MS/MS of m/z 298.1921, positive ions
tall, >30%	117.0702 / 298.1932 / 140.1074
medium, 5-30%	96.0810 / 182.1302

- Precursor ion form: [M+H]+
- What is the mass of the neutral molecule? 297.1841
- Possible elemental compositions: C10H25ClFN7 (+1.4 ppm), C18H23N3O (+2.4 ppm), C16H28NO2P (-3.2 ppm), C8H21F2N9O (+3.7 ppm), C10H27N5O3S (+4.6 ppm); 8 CHNOPSFCl formulas within 5 ppm
- Give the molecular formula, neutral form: C18H23N3O
- Annotation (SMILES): c1ccc2c(c1)CCC2c1noc(CCC2CCCNC2)n1
- Instrument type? Orbitrap ID-X
- CE: NCE 30%
